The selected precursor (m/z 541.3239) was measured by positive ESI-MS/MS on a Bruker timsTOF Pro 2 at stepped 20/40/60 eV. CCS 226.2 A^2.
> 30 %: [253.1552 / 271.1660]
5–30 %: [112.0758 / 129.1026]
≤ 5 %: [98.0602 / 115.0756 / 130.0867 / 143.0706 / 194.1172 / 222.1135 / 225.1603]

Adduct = [2M+H]+
Formula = C13H22N2O4
Fragments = 271.1660 C13H23N2O4+; 253.1552 C13H21N2O3+; 143.0706 C7H11O3+; 129.1026 C6H13N2O+; 112.0758 C6H10NO+
Groups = carboxylic acid; amide; lactam
Smiles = CN1CC(NC(=O)CC(C)(C)CC(=O)O)CCC1=O
